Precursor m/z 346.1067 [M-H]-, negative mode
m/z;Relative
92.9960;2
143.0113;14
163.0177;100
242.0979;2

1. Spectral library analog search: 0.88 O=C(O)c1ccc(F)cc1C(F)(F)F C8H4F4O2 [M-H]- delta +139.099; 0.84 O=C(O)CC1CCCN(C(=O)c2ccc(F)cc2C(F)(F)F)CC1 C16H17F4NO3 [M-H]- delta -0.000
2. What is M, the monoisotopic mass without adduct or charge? 347.1145
3. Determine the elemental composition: C16H17F4NO3
4. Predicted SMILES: C1CCC(CC(=O)O)CCN1C(=O)c1cc(F)cc(C(F)(F)F)c1
5. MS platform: Bruker timsTOF Pro 2
6. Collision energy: 40 eV
7. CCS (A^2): 177.9
